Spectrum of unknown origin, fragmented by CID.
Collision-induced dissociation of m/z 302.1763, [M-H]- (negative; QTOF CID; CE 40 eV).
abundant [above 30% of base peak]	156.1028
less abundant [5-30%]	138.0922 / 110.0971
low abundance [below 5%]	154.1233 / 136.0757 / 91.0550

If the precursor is [M-H]-, then M = 302.1763 + 1.0073 = 303.1836 Da.
Of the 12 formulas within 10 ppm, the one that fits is C18H25NO3 (+0.4 ppm, RDBE 7).
Main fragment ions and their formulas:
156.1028 C8H14NO2-, loss of C10H10O
138.0922 C8H12NO-, loss of C10H12O2
110.0971 C7H12N-, loss of C11H12O3
Substructure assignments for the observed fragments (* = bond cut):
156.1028 *N1CCCCC1CCC(=O)O
110.0971 *CCC1CCCCN1*
The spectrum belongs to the C18H25NO3 compound O=C(O)CCC1CCCCN1C(=O)CCCc1ccccc1.
Chiral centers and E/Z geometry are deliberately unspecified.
